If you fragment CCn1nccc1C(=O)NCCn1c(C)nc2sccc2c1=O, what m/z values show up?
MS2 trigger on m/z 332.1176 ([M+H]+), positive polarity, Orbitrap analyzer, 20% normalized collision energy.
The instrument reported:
{123.0551, 0.03} = C6H7N2O+, {166.0974, 1.00} = C8H12N3O+, {167.0274, 0.30} = C7H7N2OS+, {192.0594, 0.05} = C9H10N3S+, {193.0428, 0.11} = C9H9N2OS+, {332.1190, 0.21} = C15H18N5O2S+
